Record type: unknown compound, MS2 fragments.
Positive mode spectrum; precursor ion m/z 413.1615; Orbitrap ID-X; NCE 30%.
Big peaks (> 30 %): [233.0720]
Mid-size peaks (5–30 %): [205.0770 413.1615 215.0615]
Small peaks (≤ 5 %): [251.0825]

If [M+H]+ is correct, the neutral compound is 413.1615 - 1.0073 = 412.1542 Da.
Of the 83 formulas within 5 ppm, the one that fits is C21H21FN4O4 (-1.1 ppm, RDBE 13).
Main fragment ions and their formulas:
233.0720 C12H10FN2O2+, loss of C9H12N2O2
215.0615 C12H8FN2O+, loss of C9H14N2O3
205.0770 C11H10FN2O+, loss of C10H12N2O3
Q: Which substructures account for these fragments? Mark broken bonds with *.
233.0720 *C(=O)c1nn(-c2ccc(F)cc2)cc1OCC
205.0770 *c1nn(-c2ccc(F)cc2)cc1OCC
The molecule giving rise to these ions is CCOc1cn(-c2ccc(F)cc2)nc1C(=O)N1CCN(C(=O)c2ccco2)CC1 (C21H21FN4O4).
